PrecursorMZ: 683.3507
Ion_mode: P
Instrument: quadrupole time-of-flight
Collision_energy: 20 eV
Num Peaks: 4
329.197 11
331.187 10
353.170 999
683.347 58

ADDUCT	[2M+Na]+
FORMULA	C16H22N6O2
